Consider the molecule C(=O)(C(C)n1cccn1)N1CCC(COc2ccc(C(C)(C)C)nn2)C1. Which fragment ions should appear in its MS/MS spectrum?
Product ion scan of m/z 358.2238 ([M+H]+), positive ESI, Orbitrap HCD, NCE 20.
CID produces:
m_z: [358.2239, 290.1867, 218.1657, 206.1290, 95.0604]
i: [999, 47, 25, 339, 34]
